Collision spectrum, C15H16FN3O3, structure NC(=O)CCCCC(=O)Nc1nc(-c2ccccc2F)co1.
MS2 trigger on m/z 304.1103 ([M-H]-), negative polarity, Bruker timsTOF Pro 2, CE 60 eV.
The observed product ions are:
95.030 100
114.035 86
156.033 85
157.041 84
134.043 56
177.048 32
75.025 29
126.057 23
83.050 19
176.038 18
177.044 16
120.026 10
CCS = 174.1
